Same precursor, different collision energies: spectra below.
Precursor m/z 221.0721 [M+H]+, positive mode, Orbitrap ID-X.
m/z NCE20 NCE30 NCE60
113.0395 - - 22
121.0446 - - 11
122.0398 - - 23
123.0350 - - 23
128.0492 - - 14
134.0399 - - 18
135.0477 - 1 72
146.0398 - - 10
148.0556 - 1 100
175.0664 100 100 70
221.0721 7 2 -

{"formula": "C11H9FN2O2", "smiles": "O=C(O)Cc1ccn(-c2ccc(F)cc2)n1"}
